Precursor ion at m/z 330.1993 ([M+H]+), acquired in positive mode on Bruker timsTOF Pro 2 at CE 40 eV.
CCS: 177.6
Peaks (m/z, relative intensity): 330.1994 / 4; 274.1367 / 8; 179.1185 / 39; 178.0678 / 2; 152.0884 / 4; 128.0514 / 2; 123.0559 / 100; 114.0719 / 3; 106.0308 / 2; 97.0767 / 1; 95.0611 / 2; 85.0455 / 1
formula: C16H25F2N3O2
smiles: CCc1c(C(=O)N2CCC(F)(F)C(CO)C2)cnn1CC(C)C
